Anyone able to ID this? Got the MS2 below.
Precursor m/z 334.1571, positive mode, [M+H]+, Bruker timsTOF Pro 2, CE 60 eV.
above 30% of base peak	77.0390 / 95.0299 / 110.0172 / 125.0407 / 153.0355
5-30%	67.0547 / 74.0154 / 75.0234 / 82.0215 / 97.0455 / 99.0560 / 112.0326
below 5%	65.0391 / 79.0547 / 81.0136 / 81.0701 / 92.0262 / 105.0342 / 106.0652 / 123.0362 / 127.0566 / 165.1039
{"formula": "C17H20FN3O3", "smiles": "COc1cccc(C(=O)NC2CCC(Cc3nnc(C)o3)C2)c1F"}
